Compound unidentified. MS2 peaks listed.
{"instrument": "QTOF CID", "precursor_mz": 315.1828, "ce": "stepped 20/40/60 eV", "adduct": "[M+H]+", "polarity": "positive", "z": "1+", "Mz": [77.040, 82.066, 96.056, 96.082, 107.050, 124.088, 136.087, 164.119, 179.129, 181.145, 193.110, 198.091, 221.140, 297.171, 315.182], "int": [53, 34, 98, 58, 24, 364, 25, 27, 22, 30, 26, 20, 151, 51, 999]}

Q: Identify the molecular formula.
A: C17H22N4O2
Q: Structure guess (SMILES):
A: CCn1cnnc1C1CCN(C(=O)COc2ccccc2)CC1
